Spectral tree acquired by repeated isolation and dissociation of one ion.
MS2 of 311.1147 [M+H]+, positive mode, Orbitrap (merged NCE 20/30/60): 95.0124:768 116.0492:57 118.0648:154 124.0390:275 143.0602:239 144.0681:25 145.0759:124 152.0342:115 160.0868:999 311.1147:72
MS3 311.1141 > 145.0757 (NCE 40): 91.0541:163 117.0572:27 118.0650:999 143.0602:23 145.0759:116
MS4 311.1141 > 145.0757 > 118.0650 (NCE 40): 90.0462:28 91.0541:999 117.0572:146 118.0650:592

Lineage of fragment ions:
C16H15N4O3+ -(C7H6N2O3)-> C9H9N2+ -(CHN)-> C8H8N+
Molecular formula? C16H14N4O3. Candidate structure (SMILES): O=C(CNC(=O)c1ccco1)NN=Cc1c[nH]c2ccccc12.
